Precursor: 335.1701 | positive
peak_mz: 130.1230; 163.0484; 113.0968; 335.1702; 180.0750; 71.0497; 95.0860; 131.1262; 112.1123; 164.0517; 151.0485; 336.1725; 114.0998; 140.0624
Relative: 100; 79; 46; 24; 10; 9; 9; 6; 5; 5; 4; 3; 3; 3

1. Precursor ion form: [M+H]+
2. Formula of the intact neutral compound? C14H21F3N4O2
3. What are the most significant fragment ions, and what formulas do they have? 180.0750 C6H9F3N3+, 163.0484 C6H6F3N2+, 151.0485 C5H6F3N2+, 130.1230 C7H16NO+, 113.0968 C7H13O+, 112.1123 C7H14N+, 95.0860 C7H11+, 71.0497 C4H7O+
4. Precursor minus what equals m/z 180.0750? C8H13NO2
5. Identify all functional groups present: urea, pyrazole, trifluoromethyl
6. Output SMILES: CCC(NC(=O)NCc1cn(C)nc1C(F)(F)F)C1CCCO1
7. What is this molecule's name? 3-{[1-methyl-3-(trifluoromethyl)-1H-pyrazol-4-yl]methyl}-1-[1-(oxolan-2-yl)propyl]urea
8. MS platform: Bruker timsTOF Pro 2
9. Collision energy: 20/40/60 eV combined
